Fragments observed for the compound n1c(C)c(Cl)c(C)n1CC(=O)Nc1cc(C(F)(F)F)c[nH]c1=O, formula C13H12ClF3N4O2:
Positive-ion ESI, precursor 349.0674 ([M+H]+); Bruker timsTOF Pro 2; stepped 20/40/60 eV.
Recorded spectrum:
major [> 30 %]: [349.068,143.037]
moderate [5–30 %]: [219.038,191.043,171.032,131.038,116.027,102.011,81.057,80.050]
Ion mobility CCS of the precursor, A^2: 176.1
